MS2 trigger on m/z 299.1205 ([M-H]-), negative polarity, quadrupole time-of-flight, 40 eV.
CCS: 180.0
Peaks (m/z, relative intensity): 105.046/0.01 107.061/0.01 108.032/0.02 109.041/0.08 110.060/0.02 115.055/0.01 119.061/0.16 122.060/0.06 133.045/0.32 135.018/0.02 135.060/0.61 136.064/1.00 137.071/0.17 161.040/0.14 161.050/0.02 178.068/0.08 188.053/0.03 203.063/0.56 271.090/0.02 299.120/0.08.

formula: C17H17FN2O2
smiles: O=C(Nc1noc2c1CCCC2)C1CC1c1ccc(F)cc1
